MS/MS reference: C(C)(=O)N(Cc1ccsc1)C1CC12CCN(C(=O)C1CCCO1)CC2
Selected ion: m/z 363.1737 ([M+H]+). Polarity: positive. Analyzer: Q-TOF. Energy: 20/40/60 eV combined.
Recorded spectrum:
363.1741 (82, C19H27N2O3S+), 321.1635 (15, C17H25N2O2S+), 265.1552 (20, C14H21N2O3+), 265.1369 (18, C14H21N2OS+), 208.1338 (7, C12H18NO2+), 167.1176 (8, C9H15N2O+), 126.0380 (15, C6H8NS+), 97.0109 (100, C5H5S+)
